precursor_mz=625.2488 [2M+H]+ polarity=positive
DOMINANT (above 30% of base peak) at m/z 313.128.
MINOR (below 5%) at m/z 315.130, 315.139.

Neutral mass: 312.1198. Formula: C14H15F3N4O. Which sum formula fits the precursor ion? C28H31F6N8O2+. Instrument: Bruker timsTOF Pro 2. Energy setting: 20 eV. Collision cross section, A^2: 224.0.
